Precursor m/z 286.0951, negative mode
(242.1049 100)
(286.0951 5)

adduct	[M-H]-
candidate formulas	C7H19Cl2N7O (-1.5 ppm), C13H13N5O3 (+1.9 ppm), C11H15F2N5S (+2.6 ppm), C9H17F3N3O2P (+4.6 ppm); 15 CHNOPSFCl formulas within 5 ppm
formula	C13H13N5O3
smiles	c1(C)nnc(NC(=O)c2ccc(C(=O)O)nc2)n1C1CC1
instrument	Orbitrap ID-X
collision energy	NCE 20%
